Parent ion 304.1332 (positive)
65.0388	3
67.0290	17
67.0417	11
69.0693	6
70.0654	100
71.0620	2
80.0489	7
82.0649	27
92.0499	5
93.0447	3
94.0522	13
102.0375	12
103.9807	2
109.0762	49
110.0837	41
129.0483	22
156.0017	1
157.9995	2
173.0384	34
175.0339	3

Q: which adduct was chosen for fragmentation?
[M+H]+
What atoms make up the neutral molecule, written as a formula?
C12H21N3O4S
Ion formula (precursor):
C12H22N3O4S+
Main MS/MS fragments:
173.0384 C6H9N2O2S+, 110.0837 C6H10N2+, 109.0762 C6H9N2+, 82.0649 C5H8N+, 70.0654 C4H8N+
Degrees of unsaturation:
4
Connectivity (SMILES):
CC(C)c1nc(S(=O)(=O)NCC(C(=O)O)C(C)C)c[nH]1
Instrument:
Bruker timsTOF Pro 2
CE:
60 eV
CCS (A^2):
168.6
